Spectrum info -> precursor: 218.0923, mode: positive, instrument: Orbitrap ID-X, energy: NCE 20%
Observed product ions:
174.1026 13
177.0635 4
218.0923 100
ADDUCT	[M+H]+
CANDIDATE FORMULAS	C11H11N3O2 (-0.5 ppm), C8H15ClF3N (+2.4 ppm), C6H12ClN7 (+3.5 ppm), C6H14F3N3S (-4.7 ppm)
FORMULA	C11H11N3O2
SMILES	CCc1c(C(=O)O)cnn1-c1ccccn1
